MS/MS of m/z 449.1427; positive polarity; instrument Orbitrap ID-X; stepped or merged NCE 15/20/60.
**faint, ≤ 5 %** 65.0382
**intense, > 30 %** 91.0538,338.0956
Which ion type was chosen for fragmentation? [M+H]+. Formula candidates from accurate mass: C11H25F5N6O3S2 (+1.0 ppm), C22H23F2N2O4P (-2.1 ppm), C24H21FN4O2S (-3.4 ppm); 147 CHNOPSFCl formulas within 5 ppm. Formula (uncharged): C24H21FN4O2S. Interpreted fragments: 338.0956 C18H16N3O2S+; 91.0538 C7H7+. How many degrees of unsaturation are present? 16. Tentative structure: n1(Cc2ccccc2)c(SC(CC)C(=O)Nc2ccc(F)cc2)nc2ncccc2c1=O.
